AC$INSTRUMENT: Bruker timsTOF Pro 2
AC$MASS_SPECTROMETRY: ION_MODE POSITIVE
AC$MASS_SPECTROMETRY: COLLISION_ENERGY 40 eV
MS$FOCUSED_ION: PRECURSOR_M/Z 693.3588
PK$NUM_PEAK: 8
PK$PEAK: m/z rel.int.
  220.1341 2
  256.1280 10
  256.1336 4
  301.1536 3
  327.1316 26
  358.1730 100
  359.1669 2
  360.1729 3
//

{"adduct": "[2M+Na]+", "neutral_mass": "335.1845", "formula": "C17H25N3O4", "fragments": "358.1730 C17H25N3NaO4+; 327.1316 C16H20N2NaO4+", "groups": "amide, imide, methoxy, tertiary amine, urea, benzene ring", "smiles": "C1CN(CCC(=O)NC(=O)NC)CCc2cc(OC)c(OC)cc21"}
